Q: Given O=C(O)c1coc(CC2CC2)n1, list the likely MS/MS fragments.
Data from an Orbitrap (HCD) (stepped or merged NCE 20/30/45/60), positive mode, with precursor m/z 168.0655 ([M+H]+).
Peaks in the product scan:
53.0384 2 C4H5+
55.0540 41 C4H7+
65.0383 11
67.0540 18
92.0492 7 C6H6N+
94.0649 10 C6H8N+
110.0598 9 C6H8NO+
122.0599 8 C7H8NO+
138.0182 5 C6H4NO3+
168.0656 100 C8H10NO3+
